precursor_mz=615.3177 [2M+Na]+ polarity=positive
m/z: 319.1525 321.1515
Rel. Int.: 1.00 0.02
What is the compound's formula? C17H20N4O. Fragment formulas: 319.1525 C17H20N4NaO+. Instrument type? Bruker timsTOF Pro 2. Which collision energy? 40 eV. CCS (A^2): 268.7.
